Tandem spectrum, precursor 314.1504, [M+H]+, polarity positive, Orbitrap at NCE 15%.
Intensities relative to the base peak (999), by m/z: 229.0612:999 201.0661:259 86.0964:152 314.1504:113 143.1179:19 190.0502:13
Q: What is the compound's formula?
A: C17H19N3O3
Q: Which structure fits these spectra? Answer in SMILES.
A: CC1CCN(C(=O)CNC(=O)c2c[nH]c3ccccc3c2=O)C1
